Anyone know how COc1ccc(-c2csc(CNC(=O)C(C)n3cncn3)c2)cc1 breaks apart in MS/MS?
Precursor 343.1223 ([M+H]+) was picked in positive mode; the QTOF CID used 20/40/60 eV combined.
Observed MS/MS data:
30-100%: 203.0536. 5-30%: 159.0811 160.0349 164.0300 171.0272 172.0347 188.0295 205.0513 217.0690 343.1231. 0-5%: 70.0401 144.0575 149.0063 153.0769 158.0734 184.0889 187.0221 202.0452.
Collision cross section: 183.6
